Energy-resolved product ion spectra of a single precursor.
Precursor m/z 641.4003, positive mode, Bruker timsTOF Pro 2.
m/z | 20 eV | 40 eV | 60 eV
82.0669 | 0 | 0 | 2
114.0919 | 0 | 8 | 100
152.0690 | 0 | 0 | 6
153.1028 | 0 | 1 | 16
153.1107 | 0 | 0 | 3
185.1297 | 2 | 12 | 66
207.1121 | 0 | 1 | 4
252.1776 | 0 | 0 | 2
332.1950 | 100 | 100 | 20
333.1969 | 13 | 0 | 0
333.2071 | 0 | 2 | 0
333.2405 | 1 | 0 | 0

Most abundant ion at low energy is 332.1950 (C16H27N3NaO3+); at high energy it is 114.0919 (C6H12NO+).
Question: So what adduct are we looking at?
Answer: [2M+Na]+
Question: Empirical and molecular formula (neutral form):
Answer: C16H27N3O3
Question: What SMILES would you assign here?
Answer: N(C)C(=O)C1(COC)CCCN1Cc1cc(C(C)(C)C)on1
